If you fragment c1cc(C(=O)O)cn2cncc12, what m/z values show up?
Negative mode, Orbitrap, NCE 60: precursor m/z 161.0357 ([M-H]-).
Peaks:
x=117.0454 y=100 C7H5N2-, x=91.0296 y=59, x=90.0343 y=70, x=67.0296 y=56, x=50.0032 y=25, x=41.0141 y=85
